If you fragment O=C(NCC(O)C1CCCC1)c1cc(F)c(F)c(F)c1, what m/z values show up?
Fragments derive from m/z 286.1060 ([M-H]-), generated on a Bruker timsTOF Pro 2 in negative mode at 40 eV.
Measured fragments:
90.9999 31
111.0054 476 C6HF2-
131.0115 999 C6H2F3-
CCS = 163.1
